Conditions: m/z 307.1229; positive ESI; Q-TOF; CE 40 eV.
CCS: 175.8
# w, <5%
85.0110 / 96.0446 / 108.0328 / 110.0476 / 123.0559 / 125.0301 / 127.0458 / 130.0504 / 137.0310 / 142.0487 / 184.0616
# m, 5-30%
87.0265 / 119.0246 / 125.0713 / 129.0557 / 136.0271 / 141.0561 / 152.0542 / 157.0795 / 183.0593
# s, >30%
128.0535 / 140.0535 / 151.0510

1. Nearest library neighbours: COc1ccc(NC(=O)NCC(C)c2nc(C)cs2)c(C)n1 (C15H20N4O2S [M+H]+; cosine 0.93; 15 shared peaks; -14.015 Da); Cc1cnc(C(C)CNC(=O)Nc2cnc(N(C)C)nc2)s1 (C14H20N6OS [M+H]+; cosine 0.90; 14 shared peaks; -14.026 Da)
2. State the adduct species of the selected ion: [M+H]+
3. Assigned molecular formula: C14H18N4O2S
4. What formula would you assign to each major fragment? 183.0593 C8H11N2OS+; 151.0510 C7H7N2O2+; 140.0535 C7H10NS+; 136.0271 C6H4N2O2+; 128.0535 C6H10NS+
5. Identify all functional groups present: methoxy, urea, pyridine, thiazole
6. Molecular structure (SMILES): CCc1cnc(CCNC(=O)Nc2ccc(OC)nc2)s1
